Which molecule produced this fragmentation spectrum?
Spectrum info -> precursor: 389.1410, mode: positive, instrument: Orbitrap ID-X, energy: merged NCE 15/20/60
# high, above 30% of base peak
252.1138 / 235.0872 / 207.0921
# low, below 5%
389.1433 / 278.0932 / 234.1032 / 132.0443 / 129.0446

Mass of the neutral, [M+H]+ basis: 389.1410 - 1.0073 = 388.1337 Da
Elemental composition C22H17FN4O2 (+0.4 ppm, RDBE 16), picked from 69 formulas within 5 ppm.
Identify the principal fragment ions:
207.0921 C14H11N2+, loss of C8H7FN2O2
132.0443 C8H6NO+, loss of C14H12FN3O
The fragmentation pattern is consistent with O=C(Nc1ccccc1F)NC1N=C(c2ccccc2)c2ccccc2NC1=O, formula C22H17FN4O2.
Without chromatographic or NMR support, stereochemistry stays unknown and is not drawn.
